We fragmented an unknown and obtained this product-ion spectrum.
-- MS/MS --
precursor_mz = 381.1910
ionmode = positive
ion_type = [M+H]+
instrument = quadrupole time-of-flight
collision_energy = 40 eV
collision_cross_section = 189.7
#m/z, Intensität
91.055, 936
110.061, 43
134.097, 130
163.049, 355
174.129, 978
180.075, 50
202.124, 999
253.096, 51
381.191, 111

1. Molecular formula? C19H23F3N4O
2. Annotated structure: O=C(NCc1nccn1CC(F)(F)F)C1CCCN(Cc2ccccc2)C1
